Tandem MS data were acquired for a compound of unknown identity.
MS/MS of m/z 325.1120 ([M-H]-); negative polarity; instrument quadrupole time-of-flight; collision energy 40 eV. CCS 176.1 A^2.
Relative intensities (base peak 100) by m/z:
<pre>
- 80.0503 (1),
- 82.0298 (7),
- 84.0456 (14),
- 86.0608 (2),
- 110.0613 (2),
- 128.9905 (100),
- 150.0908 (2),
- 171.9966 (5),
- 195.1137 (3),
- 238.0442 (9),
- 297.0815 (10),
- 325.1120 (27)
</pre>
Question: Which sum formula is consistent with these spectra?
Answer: C16H20ClFN2O2
Question: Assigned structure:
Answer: O=C(NC1CCCC1N1CCC(O)C1)c1ccc(F)c(Cl)c1
Question: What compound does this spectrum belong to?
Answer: 3-chloro-4-fluoro-N-[(1R,2S)-2-(3-hydroxypyrrolidin-1-yl)cyclopentyl]benzamide
